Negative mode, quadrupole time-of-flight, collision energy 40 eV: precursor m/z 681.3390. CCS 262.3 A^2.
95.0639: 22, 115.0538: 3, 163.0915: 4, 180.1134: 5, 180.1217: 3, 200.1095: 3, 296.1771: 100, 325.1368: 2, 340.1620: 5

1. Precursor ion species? [2M-H]-
2. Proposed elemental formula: C19H23N3O3
3. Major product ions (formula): 296.1771 C18H22N3O-, 180.1134 C9H14N3O-
4. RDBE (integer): 10
5. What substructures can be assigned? carboxylic acid, amide, benzene ring, pyrazole
6. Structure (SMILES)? Cc1cc(C)n(C(C)CC(=O)NC2CC(C(=O)O)c3ccccc32)n1
